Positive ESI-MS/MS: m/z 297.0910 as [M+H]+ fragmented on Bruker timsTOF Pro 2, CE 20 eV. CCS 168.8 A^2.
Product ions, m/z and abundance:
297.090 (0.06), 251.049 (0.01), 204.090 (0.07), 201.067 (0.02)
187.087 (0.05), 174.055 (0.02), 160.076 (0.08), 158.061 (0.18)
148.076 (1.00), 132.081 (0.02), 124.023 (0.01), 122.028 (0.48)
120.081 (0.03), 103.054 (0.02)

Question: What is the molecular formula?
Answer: C13H16N2O4S
Question: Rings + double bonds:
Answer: 7
Question: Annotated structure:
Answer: c1ccc(NC(=O)CNS(=O)(=O)CC)cc1OCC#C
